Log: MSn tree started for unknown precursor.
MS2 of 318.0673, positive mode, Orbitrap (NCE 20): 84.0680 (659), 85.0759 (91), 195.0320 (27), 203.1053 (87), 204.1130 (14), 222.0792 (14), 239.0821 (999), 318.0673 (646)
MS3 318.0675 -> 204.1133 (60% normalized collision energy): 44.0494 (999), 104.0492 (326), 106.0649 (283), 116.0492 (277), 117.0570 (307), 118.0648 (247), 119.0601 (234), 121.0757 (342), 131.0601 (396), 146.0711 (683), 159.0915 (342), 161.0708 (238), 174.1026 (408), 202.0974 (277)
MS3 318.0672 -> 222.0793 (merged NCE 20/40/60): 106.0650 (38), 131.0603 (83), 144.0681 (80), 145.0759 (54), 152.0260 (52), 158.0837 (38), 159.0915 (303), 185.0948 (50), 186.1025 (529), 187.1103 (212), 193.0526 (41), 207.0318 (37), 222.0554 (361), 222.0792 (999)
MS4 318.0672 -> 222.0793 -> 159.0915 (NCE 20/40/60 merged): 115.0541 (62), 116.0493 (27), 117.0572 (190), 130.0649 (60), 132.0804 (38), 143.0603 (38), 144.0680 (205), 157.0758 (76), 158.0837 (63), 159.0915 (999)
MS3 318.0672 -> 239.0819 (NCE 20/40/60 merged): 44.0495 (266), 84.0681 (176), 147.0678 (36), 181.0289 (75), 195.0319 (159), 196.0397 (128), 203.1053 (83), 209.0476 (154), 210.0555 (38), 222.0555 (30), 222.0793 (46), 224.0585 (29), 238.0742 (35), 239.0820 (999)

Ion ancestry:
C12H17ClN3O3S+ -(CH3ClO2S)-> C11H14N3O+
C12H17ClN3O3S+ -(CH4O3S)-> C11H13ClN3+ -(CH2ClN)-> C10H11N2+
C12H17ClN3O3S+ -(CH3O2S)-> C11H14ClN3O+
adduct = [M+H]+
formula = C12H16ClN3O3S
class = Benzenoids > Benzene and substituted derivatives > Sulfanilides
smiles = Cc1c(OCC2=NCCN2)ccc(Cl)c1NS(C)(=O)=O
name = Dabuzalgron
